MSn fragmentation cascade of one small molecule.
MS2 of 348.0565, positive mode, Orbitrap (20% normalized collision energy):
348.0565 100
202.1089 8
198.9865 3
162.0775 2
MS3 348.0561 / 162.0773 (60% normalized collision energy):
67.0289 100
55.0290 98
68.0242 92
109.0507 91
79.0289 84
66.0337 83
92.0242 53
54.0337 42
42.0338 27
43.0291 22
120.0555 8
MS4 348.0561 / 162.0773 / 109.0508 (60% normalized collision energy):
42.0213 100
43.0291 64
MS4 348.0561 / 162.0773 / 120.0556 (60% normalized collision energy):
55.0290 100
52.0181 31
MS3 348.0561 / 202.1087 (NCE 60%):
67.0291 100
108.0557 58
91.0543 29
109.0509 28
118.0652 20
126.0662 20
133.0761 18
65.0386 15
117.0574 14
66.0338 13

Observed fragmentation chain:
C13H15BrN7+, minus C6H7BrN2 gives C7H8N5+, minus C3H3N gives C4H5N4+
C13H15BrN7+, minus C6H7BrN2 gives C7H8N5+, minus CH2N2 gives C6H6N3+
C13H15BrN7+, minus C3H3BrN2 gives C10H12N5+
Which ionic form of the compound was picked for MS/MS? [M+H]+
Assigned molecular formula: C13H14BrN7
Annotation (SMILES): n12ncnc1nc(C)cc2N1CC(Cn2cc(Br)cn2)C1
